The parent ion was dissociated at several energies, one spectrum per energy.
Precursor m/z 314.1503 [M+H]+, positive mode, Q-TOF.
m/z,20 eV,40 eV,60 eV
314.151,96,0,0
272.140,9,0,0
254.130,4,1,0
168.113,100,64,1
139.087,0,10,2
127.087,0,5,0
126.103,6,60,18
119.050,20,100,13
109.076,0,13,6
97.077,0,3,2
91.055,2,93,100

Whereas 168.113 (C8H14N3O+) is the most intense fragment under gentle conditions, 91.055 (C7H7+) prevails under harsh ones.
Identify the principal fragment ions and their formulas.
168.113 C8H14N3O+, 139.087 C7H11N2O+, 126.103 C6H12N3+, 119.050 C8H7O+, 109.076 C6H9N2+, 91.055 C7H7+
Top-ranked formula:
C17H19N3O3
SMILES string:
c1cccc2c1C(C(=O)N1CCCC(c3noc(C)n3)C1)CO2
Common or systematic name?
1-(2,3-dihydro-1-benzofuran-3-carbonyl)-3-(5-methyl-1,2,4-oxadiazol-3-yl)piperidine
